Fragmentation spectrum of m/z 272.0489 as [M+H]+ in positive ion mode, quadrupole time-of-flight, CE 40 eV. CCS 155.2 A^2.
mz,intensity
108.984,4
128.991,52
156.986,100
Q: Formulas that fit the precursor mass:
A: C12H11ClFNO3 (+1.8 ppm), C7H15Cl2N5S (-3.3 ppm), C10H7F2N3O4 (+4.3 ppm); 31 CHNOPSFCl formulas within 10 ppm
Q: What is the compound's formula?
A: C12H11ClFNO3
Q: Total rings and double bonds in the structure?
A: 7
Q: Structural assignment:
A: O=C(O)C1CCCN1C(=O)c1ccc(F)c(Cl)c1
